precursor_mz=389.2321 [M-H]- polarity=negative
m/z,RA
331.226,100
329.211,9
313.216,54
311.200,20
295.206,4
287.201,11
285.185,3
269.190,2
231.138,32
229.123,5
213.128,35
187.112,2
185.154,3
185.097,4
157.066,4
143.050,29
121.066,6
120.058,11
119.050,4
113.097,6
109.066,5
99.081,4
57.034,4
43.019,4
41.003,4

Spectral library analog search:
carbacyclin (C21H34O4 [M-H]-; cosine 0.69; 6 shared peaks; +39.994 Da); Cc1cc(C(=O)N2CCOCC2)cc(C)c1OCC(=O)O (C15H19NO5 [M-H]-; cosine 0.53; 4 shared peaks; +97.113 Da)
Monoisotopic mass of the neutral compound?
390.2406
Molecular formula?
C23H34O5
Assigned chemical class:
Benzene and substituted derivatives / Phenoxyacetic acid derivatives
Putative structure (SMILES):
CCCCCC(O)CCC1C(O)CC2Cc3c(cccc3OCC(=O)O)CC21
Common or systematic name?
Treprostinil
MS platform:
Orbitrap ID-X
Which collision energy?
NCE 60
